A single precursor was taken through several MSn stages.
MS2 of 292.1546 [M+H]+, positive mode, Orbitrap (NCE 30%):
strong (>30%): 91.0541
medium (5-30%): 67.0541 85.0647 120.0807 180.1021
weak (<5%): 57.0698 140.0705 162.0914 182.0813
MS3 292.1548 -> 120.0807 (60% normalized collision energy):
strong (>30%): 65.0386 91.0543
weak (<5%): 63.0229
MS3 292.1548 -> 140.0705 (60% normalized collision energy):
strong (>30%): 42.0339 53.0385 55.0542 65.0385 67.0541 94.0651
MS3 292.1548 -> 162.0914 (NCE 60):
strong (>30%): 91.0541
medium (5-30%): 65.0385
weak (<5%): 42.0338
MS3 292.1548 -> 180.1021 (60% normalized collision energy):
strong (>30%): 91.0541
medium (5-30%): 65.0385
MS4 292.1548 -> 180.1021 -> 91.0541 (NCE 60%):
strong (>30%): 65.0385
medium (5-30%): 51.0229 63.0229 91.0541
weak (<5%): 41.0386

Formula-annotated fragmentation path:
C16H22NO4+ -(C8H12O4)-> C8H10N+
C16H22NO4+ -(C9H12O2)-> C7H10NO2+
C16H22NO4+ -(C6H10O3)-> C10H12NO+
C16H22NO4+ -(C6H8O2)-> C10H14NO2+ -(C3H7NO2)-> C7H7+
Based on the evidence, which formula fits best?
C16H21NO4
Compound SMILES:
O=C(O)CCN(Cc1ccccc1)C(=O)C1CCOCC1
